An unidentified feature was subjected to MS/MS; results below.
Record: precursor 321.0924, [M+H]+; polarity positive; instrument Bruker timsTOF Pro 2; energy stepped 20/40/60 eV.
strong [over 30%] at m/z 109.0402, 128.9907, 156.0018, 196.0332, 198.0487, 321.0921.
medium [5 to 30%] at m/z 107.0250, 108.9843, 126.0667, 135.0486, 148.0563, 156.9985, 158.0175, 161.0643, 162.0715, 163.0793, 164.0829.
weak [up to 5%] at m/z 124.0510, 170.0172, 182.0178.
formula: C15H14ClFN4O
smiles: O=C(NC1CCN(c2ccc(F)c(Cl)c2)C1)c1ccnnc1
name: N-[1-(3-chloro-4-fluorophenyl)pyrrolidin-3-yl]pyridazine-4-carboxamide
